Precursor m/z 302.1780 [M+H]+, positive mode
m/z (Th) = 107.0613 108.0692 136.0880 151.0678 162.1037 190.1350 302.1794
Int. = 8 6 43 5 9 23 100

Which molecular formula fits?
C16H20FN5
SMILES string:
Cc1cc(N2CCC(Nc3ncccc3F)CC2)nc(C)n1
Any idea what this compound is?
N-[1-(2,6-dimethylpyrimidin-4-yl)piperidin-4-yl]-3-fluoropyridin-2-amine
Which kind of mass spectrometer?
Bruker timsTOF Pro 2
Energy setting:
stepped 20/40/60 eV
CCS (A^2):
177.8
